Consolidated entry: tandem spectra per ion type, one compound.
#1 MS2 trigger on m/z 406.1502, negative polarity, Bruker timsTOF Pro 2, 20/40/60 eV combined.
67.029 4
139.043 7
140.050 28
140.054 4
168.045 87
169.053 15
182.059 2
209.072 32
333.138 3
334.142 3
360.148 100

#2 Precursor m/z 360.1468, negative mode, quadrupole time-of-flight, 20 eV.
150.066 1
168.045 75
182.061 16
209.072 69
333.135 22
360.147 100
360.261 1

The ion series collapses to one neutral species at 361.1520 from 406.1502 as [M+HCOO]-; 361.1541 from 360.1468 as [M-H]-.
formula	C20H19N5O2
fragments	from the [M+HCOO]- precursor, 360.148 C20H18N5O2-, 209.072 C13H9N2O-, 67.029 C3H3N2-
smiles	C(CNC(=O)c1cc(-c2ccccc2)nc2onc(C)c12)Cn1cccn1
